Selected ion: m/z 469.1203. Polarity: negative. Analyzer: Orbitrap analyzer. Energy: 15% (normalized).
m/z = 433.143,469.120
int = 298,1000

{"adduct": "[M+Cl]-", "neutral_mass": "434.1521", "formula": "C21H24ClFN4O3", "fragments": "433.143 C21H23ClFN4O3-", "class": "Benzene and substituted derivatives / N-phenylureas", "smiles": "c1cc(F)ccc1CN1CCN(C(=O)COc2ccc(Cl)cc2NC(N)=O)C(C)C1"}
